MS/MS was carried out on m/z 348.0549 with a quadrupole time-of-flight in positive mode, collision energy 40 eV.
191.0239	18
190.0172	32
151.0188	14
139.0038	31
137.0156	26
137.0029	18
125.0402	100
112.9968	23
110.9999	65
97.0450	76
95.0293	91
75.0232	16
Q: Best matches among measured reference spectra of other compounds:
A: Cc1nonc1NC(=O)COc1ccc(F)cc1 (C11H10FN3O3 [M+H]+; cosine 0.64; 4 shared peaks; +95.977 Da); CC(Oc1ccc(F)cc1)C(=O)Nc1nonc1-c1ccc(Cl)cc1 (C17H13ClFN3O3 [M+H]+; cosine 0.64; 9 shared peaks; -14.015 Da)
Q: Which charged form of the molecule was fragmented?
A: [M+H]+
Q: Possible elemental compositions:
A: C16H11ClFN3O3 (+0.9 ppm), C16H14ClN3O2S (-5.5 ppm), C14H13N5O2S2 (-9.9 ppm); 104 CHNOPSFCl formulas within 10 ppm
Q: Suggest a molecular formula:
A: C16H11ClFN3O3
Q: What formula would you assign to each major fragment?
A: 125.0402 C7H6FO+, 110.9999 C6H4Cl+, 97.0450 C6H6F+, 95.0293 C6H4F+, 75.0232 C6H3+
Q: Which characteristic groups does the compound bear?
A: amide, benzene ring, aryl fluoride, aryl chloride
Q: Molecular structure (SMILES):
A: O=C(COc1ccc(F)cc1)Nc1nonc1-c1ccc(Cl)cc1
